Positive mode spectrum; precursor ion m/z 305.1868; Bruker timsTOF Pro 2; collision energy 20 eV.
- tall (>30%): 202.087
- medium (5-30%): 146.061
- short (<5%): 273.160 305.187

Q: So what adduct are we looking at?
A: [M+H]+
Q: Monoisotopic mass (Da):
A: 304.1787
Q: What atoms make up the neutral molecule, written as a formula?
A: C17H24N2O3
Q: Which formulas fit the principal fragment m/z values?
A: 202.087 C12H12NO2+, 146.061 C9H8NO+
Q: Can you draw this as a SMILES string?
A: CCC(=O)N1CCc2cc(C(=O)NC(CC)COC)ccc21
